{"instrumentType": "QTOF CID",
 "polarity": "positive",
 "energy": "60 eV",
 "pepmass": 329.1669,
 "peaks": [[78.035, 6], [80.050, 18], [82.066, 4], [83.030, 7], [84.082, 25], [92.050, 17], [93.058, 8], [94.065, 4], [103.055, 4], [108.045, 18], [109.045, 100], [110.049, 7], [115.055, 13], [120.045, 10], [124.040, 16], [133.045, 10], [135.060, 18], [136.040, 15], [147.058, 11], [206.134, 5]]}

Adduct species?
[M+H]+
Possible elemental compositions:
C13H27Cl2FN4 (-0.2 ppm), C19H21FN2O2 (+2.8 ppm), C15H27ClF2O3 (-6.3 ppm), C9H25FN8S2 (-9.6 ppm); 43 CHNOPSFCl formulas within 10 ppm
So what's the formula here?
C19H21FN2O2
PRECURSOR_FORMULA:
C19H22FN2O2+
Peak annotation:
136.040 C7H6NO2+; 135.060 C9H8F+; 124.040 C6H6NO2+; 109.045 C7H6F+; 84.082 C5H10N+
What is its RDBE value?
10
Which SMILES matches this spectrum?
O=C(O)c1cccnc1CN1CCCCC1Cc1ccccc1F
